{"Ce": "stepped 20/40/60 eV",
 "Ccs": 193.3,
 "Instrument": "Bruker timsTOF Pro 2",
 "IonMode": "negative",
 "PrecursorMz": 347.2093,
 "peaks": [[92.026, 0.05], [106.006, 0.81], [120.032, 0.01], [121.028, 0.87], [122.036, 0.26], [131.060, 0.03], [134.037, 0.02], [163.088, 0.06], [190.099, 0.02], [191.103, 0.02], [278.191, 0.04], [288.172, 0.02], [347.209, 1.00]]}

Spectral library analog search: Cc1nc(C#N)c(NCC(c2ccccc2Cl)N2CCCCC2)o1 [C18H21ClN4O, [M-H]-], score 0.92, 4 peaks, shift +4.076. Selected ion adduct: [M-H]-. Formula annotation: C18H28N4O3. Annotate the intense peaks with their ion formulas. 163.088 C9H11N2O-; 122.036 C5H4N3O-; 106.006 C4N3O-. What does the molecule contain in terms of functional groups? amide, nitrile, piperidine. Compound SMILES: CCOCC(NC(=O)C1CCN(c2oc(C)nc2C#N)CC1)C(C)C. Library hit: 1-(4-cyano-2-methyl-1,3-oxazol-5-yl)-N-(1-ethoxy-3-methylbutan-2-yl)piperidine-4-carboxamide.
